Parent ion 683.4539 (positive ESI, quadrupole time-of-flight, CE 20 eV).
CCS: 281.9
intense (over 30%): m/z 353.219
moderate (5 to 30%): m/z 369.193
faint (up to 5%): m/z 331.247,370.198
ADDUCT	[2M+Na]+
FORMULA	C20H30N2O2
FRAGMENTS	353.219 C20H30N2NaO2+
